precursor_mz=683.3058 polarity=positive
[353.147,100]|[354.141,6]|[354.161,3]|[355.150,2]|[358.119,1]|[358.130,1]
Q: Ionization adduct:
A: [2M+Na]+
Q: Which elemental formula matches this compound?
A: C18H22N2O4
Q: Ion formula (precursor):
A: C36H44N4NaO8+
Q: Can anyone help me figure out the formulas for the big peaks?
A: 353.147 C18H22N2NaO4+
Q: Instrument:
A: Bruker timsTOF Pro 2
Q: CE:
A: 40 eV
Q: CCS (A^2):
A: 250.9
